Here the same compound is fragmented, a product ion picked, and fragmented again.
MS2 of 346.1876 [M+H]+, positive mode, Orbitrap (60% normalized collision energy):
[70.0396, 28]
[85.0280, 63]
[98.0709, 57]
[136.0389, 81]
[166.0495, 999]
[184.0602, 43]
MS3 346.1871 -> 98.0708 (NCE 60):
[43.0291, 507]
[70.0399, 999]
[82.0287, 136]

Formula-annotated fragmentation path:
C17H24N5O3+ -(C13H16N2O3)-> C4H8N3+
Formula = C17H23N5O3
Smiles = CCn1cnnc1C1CCCCN1C(=O)c1ccc(OC)nc1OC
Name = 3-[2-(4-ETHYL-4H-1,2,4-TRIAZOL-3-YL)PIPERIDINE-1-CARBONYL]-2,6-DIMETHOXYPYRIDINE
